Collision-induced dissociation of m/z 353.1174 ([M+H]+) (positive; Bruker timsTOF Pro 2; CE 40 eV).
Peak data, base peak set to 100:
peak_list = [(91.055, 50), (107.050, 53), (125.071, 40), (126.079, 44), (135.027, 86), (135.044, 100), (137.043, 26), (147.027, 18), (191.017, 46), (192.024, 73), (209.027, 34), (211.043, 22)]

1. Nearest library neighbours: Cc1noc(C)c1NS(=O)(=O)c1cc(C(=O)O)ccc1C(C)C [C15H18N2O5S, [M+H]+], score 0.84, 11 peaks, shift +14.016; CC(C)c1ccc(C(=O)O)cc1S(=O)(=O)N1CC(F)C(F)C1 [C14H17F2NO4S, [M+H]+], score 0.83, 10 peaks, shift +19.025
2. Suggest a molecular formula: C16H20N2O5S
3. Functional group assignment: carboxylic acid, sulfonamide, benzene ring
4. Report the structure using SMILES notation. Cc1noc(C)c1N(C)S(=O)(=O)c1cc(C(=O)O)ccc1C(C)C
